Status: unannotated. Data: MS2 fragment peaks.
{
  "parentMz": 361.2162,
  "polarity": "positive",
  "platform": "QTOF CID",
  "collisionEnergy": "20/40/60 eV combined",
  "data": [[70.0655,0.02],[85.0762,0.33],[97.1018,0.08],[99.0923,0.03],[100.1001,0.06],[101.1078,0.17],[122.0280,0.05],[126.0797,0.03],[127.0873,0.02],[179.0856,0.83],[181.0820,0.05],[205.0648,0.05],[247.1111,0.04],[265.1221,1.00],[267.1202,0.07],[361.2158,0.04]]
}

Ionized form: [M+H]+
What's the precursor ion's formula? C17H33N2O4S+
Top-ranked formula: C17H32N2O4S
Substructure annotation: amide, sulfonamide, piperazine
SMILES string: C1(C)CN(C(=O)C(CC)OC2CCCC(C)C2)CCN1S(C)(=O)=O
Name: 1-[(3S)-4-methanesulfonyl-3-methylpiperazin-1-yl]-2-[(3-methylcyclohexyl)oxy]butan-1-one
